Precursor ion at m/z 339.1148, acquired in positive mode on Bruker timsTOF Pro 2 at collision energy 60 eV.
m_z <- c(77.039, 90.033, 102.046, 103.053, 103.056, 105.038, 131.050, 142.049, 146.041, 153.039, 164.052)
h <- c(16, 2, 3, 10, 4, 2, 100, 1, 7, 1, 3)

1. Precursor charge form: [M+H]+
2. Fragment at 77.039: C6H5+
3. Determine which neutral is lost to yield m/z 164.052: C10H9NO2
4. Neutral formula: C19H15FN2O3
5. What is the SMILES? O=C1CC(C(=O)NCc2cc3ccccc3o2)c2ccc(F)cc2N1
